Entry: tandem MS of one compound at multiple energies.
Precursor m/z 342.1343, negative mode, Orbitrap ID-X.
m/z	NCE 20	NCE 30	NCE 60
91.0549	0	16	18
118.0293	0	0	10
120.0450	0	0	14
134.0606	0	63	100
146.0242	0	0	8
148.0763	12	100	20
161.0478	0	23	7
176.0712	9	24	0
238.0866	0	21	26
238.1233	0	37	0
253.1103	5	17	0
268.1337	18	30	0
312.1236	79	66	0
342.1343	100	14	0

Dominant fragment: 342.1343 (C19H20NO5-) at low energy, 134.0606 (C8H8NO-) at high energy.
Question: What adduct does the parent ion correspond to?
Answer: [M-H]-
Question: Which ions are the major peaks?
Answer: 312.1236 C18H18NO4-; 268.1337 C17H18NO2-; 253.1103 C16H15NO2-; 238.1233 C16H16NO-; 176.0712 C10H10NO2-; 161.0478 C9H7NO2-; 148.0763 C9H10NO-; 134.0606 C8H8NO-
Question: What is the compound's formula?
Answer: C19H21NO5
Question: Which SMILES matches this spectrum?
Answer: COc1ccc(C(CO)N(C)C(=O)c2cc(C(=O)O)ccc2C)cc1
